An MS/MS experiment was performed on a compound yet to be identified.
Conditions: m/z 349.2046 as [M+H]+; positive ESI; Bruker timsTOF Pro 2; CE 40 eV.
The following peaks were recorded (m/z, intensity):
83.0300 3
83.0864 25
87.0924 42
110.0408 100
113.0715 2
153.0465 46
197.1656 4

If [M+H]+ is correct, the neutral compound is 349.2046 - 1.0073 = 348.1973 Da.
Note: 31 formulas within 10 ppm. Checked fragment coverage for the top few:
C18H25FN4O2 +3.4 ppm, 100%
C13H26ClFN8 +5.8 ppm, 100%
C11H22F2N10O +7.8 ppm, 100%
C16H33N2O2PS -7.8 ppm, 99%
C23H25FN2 -8.2 ppm, 97%
The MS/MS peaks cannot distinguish C18H25FN4O2 from C13H26ClFN8. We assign C18H25FN4O2 (+3.4 ppm error, RDBE 8).
Peak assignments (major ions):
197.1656 C11H21N2O+, loss of C7H5FN2O
153.0465 C7H6FN2O+, loss of C11H20N2O
110.0408 C6H5FN+, loss of C12H21N3O2
87.0924 C4H11N2+, loss of C14H15FN2O2
83.0864 C6H11+, loss of C12H15FN4O2
Bond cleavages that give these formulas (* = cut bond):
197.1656 *N1CCN(C(=O)C2CCCCC2)CC1
153.0465 *C(=O)NCc1ccc(F)cn1
110.0408 *Cc1ccc(F)cn1
87.0924 *N1CCN(*)CC1
Structure: c1nc(CNC(=O)N2CCN(C(=O)C3CCCCC3)CC2)ccc1F (C18H25FN4O2).
